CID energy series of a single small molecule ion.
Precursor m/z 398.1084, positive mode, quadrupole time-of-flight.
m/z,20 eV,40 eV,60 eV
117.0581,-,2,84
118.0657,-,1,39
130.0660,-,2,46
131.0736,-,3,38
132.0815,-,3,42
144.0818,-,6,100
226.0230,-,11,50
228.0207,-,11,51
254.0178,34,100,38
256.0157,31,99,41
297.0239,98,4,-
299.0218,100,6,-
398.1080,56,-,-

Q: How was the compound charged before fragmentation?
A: [M+H]+
Q: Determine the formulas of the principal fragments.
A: 297.0239 C12H14BrN2O2+; 254.0178 C11H13BrNO+; 226.0230 C10H13BrN+; 144.0818 C10H10N+; 132.0815 C9H10N+; 131.0736 C9H9N+; 130.0660 C9H8N+
Q: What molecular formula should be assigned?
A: C17H24BrN3O3
Q: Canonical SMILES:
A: N(Cc1ccc(Br)cc1N1CCOCC1)C(=O)NC1CC1(C)OC
